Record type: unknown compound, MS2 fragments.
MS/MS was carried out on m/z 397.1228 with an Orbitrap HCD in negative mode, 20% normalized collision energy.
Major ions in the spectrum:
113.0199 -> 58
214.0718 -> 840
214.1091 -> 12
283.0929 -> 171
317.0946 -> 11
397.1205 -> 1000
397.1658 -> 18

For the [M-H]- case the neutral comes to 397.1228 + 1.0073 = 398.1301 Da.
Within 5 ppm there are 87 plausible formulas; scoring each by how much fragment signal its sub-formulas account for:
C19H16F2N6O2 -0.5 ppm, 100%
C19H24F2N2OS2 +0.7 ppm, 100%
C14H17ClF2N10 +1.6 ppm, 100%
C13H26N4O6S2 +1.8 ppm, 100%
Same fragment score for C19H16F2N6O2 and C14H17ClF2N10; reported formula C19H16F2N6O2 (error -0.5 ppm, RDBE 14).
Which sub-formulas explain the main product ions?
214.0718 C10H8N5O-, loss of C9H7F2NO
113.0199 C6H3F2-, loss of C13H12N6O2
On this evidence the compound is 2,4-difluoro-N-(2-(4-((furan-2-ylmethyl)amino)-1H-pyrazolo(3,4-d)pyrimidin-1-yl)ethyl)benzamide (C19H16F2N6O2), SMILES O=C(NCCn1ncc2c(NCc3ccco3)ncnc21)c1ccc(F)cc1F.
